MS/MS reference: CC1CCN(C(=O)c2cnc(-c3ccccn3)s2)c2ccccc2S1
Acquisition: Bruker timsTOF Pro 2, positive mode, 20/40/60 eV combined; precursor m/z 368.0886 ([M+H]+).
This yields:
strong (>30%): 161.017 [C8H5N2S+] 189.012 [C9H5N2OS+] 368.089 [C19H18N3OS2+]
medium (5-30%): 105.045 136.022 [C7H6NS+] 163.029
weak (<5%): 78.034 [C5H4N+] 109.011 [C6H5S+] 122.006 [C6H4NS+] 123.013 [C6H5NS+] 152.017 [C7H6NOS+] 164.017 [C8H6NOS+]
